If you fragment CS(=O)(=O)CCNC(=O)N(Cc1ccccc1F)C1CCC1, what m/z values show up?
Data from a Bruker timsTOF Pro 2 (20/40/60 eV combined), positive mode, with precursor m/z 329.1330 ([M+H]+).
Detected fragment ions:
206.0984; 90 | 109.0453; 1000 | 83.0294; 53
Ion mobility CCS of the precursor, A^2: 170.3
